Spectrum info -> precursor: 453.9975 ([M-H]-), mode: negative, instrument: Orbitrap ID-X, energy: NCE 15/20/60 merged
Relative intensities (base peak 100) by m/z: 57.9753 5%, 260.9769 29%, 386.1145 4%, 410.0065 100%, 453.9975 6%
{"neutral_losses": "CO2 (carbon dioxide) to 410.0065", "formula": "C22H14ClNO4S2", "name": "4E2RCat", "smiles": "O=C(O)c1cc(-c2ccc(C=C3SC(=S)N(Cc4ccccc4)C3=O)o2)ccc1Cl"}
